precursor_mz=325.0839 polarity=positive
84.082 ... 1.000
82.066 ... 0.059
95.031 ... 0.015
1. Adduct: [M+H]+
2. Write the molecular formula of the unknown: C12H15F3N2O3S
3. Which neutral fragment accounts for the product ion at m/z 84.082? C7H6F3NO3S
4. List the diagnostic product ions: 84.082 = tetrahydropyridinium (piperidine type)
5. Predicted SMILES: O=S(=O)(NC1CCCNC1)c1ccccc1OC(F)(F)F
6. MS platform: Bruker timsTOF Pro 2
7. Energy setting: 60 eV
8. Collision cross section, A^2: 163.6
